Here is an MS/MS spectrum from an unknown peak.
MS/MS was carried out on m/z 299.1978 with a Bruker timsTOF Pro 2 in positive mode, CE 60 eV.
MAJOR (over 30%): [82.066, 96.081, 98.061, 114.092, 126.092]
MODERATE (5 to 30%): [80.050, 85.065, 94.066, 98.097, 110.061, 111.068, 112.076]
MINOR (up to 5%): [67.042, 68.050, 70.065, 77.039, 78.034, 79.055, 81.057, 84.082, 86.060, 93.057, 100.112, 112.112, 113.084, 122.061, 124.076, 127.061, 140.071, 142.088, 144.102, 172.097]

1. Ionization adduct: [M+H]+
2. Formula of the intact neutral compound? C15H26N2O4
3. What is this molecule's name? 1-[2-(azepan-1-yl)-2-oxoethyl]-2-(methoxymethyl)pyrrolidine-2-carboxylic acid
4. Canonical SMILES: COCC1(C(=O)O)CCCN1CC(=O)N1CCCCCC1
